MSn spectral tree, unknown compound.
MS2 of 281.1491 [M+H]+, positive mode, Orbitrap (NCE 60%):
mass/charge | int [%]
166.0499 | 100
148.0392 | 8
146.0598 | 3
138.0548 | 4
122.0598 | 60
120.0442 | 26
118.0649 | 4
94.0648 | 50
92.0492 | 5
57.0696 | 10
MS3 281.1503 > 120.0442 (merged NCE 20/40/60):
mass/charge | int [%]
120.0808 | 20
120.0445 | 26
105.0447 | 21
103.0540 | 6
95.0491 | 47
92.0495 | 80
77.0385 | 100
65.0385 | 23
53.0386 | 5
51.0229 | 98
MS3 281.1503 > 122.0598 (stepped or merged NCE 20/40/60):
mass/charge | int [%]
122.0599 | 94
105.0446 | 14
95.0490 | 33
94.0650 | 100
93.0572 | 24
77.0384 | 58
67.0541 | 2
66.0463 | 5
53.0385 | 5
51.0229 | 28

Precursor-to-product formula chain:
C14H21N2O4+ -(C7H15NO3)-> C7H6NO+
C14H21N2O4+ -(C7H13NO3)-> C7H8NO+
{"formula": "C14H20N2O4", "smiles": "CC(C)(C)OC(=O)Nc1ccc(C(N)CC(=O)O)cc1"}
